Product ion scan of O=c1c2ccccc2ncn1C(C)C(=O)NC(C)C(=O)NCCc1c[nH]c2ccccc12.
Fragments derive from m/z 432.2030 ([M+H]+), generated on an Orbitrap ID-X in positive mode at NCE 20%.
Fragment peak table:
         m/z    intensità
     144.080           64
     161.107           60
     173.071           54
     201.066         1000
     272.104           24
     432.206           21
